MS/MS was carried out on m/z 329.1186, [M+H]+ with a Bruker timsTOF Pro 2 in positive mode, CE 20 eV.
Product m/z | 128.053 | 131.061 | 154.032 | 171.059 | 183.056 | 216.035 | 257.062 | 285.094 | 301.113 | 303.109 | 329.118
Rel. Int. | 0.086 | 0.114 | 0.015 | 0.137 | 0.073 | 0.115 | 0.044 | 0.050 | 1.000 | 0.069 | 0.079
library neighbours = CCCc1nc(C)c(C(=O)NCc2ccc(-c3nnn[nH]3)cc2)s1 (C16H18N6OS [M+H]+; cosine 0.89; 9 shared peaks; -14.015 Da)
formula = C15H16N6OS
fragments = 285.094 C13H13N6S+, 257.062 C11H9N6S+, 171.059 C7H11N2OS+, 128.053 C6H10NS+
smiles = CCCc1ncc(C(=O)NCc2ccc(-c3nnn[nH]3)cc2)s1
